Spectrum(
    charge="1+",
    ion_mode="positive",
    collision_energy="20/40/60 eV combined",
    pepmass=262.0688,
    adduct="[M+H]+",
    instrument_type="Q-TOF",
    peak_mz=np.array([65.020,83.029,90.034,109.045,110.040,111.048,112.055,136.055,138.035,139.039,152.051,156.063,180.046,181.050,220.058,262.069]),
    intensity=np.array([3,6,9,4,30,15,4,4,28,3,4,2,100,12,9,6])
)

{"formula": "C11H10F3NO3", "smiles": "CC(=O)Nc1cc(C(=O)OCC(F)F)ccc1F", "name": "2,2-difluoroethyl 3-acetamido-4-fluorobenzoate"}
